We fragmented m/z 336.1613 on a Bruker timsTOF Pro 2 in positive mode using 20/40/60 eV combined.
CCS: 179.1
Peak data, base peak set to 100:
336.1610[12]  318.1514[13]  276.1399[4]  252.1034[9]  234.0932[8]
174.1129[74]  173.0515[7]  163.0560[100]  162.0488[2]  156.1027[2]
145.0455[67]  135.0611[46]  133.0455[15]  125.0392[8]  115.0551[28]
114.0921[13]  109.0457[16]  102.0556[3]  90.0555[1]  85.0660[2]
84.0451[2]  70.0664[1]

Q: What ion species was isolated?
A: [M+H]+
Q: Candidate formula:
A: C18H22FNO4
Q: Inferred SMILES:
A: O=C(O)CCN(C(=O)C1CC1c1cccc(F)c1)C1CCOCC1
